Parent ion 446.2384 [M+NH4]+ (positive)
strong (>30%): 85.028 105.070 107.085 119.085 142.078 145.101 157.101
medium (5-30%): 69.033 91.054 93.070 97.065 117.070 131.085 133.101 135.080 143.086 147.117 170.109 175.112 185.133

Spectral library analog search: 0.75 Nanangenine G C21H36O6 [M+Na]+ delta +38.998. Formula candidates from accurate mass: C21H32O9 (-0.1 ppm), C22H28N4O5 (-3.3 ppm), C28H26F2N2 (-4.3 ppm); 63 CHNOPSFCl formulas within 5 ppm. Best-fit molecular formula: C21H32O9. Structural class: Lipids and lipid-like molecules > Prenol lipids > Terpene glycosides. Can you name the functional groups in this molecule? lactone; alcohol; glycoside. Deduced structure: C=CC1(C)CC(O)C2C(C)C(=O)OC2C1C(C)=COC1OC(CO)C(O)C(O)C1O. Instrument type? Orbitrap ID-X. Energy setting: 60% (normalized).
